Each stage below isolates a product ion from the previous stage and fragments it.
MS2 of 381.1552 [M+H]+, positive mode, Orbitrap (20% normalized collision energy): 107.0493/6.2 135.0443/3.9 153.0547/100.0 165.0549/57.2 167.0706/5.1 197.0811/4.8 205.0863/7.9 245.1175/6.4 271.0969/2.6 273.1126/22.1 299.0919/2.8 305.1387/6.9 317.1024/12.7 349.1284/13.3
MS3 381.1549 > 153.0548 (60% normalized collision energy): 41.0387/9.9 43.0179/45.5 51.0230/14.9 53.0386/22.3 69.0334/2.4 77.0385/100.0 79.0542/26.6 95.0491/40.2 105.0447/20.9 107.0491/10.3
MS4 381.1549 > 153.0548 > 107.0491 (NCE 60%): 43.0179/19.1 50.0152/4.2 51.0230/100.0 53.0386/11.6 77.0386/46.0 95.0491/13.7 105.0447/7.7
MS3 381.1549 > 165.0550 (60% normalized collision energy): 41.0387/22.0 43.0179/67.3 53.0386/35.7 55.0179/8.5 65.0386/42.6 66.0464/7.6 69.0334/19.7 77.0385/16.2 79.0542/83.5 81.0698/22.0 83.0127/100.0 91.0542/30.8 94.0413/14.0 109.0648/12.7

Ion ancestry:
C19H25O8+ -(C11H16O5)-> C8H9O3+ -(CH2O2)-> C7H7O+
C19H25O8+ -(C10H16O5)-> C9H9O3+
Formula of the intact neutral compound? C19H24O8. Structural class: Benzenoids > Benzene and substituted derivatives > Benzoic acids and derivatives. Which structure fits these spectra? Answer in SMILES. COC(=O)c1c(C)cc(OC2=C(C)C(=O)C(O)C(C)(OC)C2O)c(C)c1O.
